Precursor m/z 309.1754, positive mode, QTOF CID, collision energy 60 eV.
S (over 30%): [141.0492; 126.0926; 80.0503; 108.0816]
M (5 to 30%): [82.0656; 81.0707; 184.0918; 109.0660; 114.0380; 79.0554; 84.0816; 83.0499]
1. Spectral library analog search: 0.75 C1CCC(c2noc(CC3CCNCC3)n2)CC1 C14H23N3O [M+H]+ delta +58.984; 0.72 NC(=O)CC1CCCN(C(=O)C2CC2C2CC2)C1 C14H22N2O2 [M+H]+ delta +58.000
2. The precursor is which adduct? [M+H]+
3. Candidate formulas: C13H29N2O2PS (-2.0 ppm), C15H30ClO2P (+3.0 ppm), C15H24N4OS (+3.4 ppm); 23 CHNOPSFCl formulas within 10 ppm
4. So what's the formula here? C15H24N4OS
5. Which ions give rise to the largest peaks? 141.0492 C6H9N2S+, 126.0926 C7H12NO+, 108.0816 C7H10N+, 82.0656 C5H8N+, 80.0503 C5H6N+
6. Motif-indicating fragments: 84.0816 = tetrahydropyridinium (piperidine type)
7. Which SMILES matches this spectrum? Cc1cnc(N2CCN(C(=O)CC3CCCNC3)CC2)s1
